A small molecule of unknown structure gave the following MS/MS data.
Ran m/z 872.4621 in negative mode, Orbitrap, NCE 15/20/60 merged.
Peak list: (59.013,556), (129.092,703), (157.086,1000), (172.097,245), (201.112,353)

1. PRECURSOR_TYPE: [M+HCOO]-
2. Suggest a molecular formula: C42H69NO15
3. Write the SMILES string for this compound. COC1C(OC(C)=O)CC(=O)OC(C)CC=CC=CC(O)C(C)CC(CC=O)C1OC1OC(C)C(OC2CC(C)(O)C(OC(=O)CC(C)C)C(C)O2)C(N(C)C)C1O
4. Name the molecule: josamycin
